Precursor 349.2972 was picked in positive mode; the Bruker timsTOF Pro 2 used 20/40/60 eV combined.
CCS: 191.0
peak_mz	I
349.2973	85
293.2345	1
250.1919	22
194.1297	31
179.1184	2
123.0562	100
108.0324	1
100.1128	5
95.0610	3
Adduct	[M+H]+
Neutral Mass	348.2889
Formula	C20H36N4O
Rdbe	5
Smiles	CC(C)(C)n1ncc(C(=O)NCC(C)(C)N2CCCC(C)C2)c1CC
